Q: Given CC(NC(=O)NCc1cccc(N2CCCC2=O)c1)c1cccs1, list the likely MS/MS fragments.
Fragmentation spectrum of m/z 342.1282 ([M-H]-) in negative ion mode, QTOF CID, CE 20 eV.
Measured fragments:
342.1285:100[C18H20N3O2S-] 215.0821:79[C12H11N2O2-] 258.1253:76[C14H16N3O2-] 126.0374:57[C6H8NS-] 270.1251:36 187.0866:19[C11H11N2O-] 152.0177:6[C7H6NOS-] 168.0352:6[C7H8N2OS-]
CCS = 180.8
